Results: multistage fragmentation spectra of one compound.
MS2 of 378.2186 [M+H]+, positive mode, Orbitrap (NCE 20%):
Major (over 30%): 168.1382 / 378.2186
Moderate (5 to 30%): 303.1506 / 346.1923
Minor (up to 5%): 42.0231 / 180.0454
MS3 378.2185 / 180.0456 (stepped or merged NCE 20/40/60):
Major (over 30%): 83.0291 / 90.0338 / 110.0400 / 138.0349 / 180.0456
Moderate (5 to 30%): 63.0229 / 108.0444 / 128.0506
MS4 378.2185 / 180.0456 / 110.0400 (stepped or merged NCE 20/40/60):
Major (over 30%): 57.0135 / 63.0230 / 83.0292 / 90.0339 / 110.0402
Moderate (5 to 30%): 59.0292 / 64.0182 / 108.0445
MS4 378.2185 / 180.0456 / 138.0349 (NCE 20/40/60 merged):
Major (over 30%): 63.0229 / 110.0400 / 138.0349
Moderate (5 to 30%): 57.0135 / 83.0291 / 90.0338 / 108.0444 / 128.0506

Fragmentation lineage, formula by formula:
C20H29FN3O3+, minus C11H22N2O gives C9H7FNO2+, minus C3H2O2 gives C6H5FN+
C20H29FN3O3+, minus C11H22N2O gives C9H7FNO2+, minus C2H2O gives C7H5FNO+
1. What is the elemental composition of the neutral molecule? C20H28FN3O3
2. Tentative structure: COCCN1C2CCC1CC(N(C)C(=O)c1ccc(NC(C)=O)c(F)c1)C2
